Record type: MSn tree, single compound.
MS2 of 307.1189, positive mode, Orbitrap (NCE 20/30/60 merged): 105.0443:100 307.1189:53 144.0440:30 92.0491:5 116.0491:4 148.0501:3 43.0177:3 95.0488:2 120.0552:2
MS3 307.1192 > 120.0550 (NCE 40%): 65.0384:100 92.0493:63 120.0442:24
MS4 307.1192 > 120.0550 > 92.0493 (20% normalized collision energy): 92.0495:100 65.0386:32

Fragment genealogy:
C17H15N4O2+ -(C11H9NO2)-> C6H6N3+ -(N2)-> C6H6N+
- So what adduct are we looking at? [M+H]+
- Proposed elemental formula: C17H14N4O2
- Structure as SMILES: Cc1onc(-c2ccccc2)c1C(=O)NN=Cc1ccncc1
- Name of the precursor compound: 5-methyl-3-phenyl-N'-(4-pyridinylmethylene)-4-isoxazolecarbohydrazide
